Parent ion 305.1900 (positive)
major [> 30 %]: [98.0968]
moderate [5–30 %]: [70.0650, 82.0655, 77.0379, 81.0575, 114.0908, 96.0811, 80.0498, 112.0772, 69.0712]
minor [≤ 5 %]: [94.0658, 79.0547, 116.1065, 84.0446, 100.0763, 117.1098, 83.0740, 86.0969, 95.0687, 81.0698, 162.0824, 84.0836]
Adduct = [M+H]+
Formula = C14H28N2O3S
Fragments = 114.0908 C6H12NO+; 98.0968 C6H12N+; 82.0655 C5H8N+; 81.0575 C5H7N+; 70.0650 C4H8N+
Smiles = CC1CN(S(=O)(=O)NC2CCCC(C)C2C)CC(C)O1
Instrument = Bruker timsTOF Pro 2
Collision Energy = 60 eV
Ccs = 172.3
